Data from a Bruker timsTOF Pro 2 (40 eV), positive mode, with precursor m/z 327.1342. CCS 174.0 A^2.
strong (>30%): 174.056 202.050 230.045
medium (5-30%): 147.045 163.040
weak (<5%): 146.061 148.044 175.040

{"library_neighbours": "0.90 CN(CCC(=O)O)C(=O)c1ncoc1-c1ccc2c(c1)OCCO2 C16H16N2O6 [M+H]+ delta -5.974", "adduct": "[M+H]+", "formula": "C18H18N2O4", "fragments": "230.045 C12H8NO4+, 202.050 C11H8NO3+, 174.056 C10H8NO2+", "groups": "amide; benzene ring; piperidine; pyrrolidine", "smiles": "O=C(c1ncoc1-c1ccc2c(c1)OCCO2)N1CC2CCC1C2"}
